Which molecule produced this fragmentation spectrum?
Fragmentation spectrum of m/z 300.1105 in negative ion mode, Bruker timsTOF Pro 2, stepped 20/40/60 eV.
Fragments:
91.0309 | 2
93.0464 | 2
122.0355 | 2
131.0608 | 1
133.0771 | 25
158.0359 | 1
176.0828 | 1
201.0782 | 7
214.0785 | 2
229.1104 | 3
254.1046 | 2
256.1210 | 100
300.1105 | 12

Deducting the [M-H]- adduct from the precursor gives 300.1105 + 1.0073 = 301.1178 Da.
Note: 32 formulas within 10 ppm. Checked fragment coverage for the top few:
C14H15N5O3 +1.0 ppm, 99%
C12H20N3O4P -4.5 ppm, 99%
C13H20ClN3O3 -5.1 ppm, 99%
Result: C14H15N5O3 (+1.0 ppm, RDBE 10). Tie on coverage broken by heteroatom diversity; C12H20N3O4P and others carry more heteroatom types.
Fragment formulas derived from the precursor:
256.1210 C13H14N5O-, loss of carbon dioxide (CO2)
201.0782 C10H9N4O-, loss of C4H5NO2
133.0771 C8H9N2-, loss of C6H5N3O3
What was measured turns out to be O=C(O)Cn1cc(NC(=O)c2ccc(NC3CC3)nc2)cn1, i.e. C14H15N5O3.
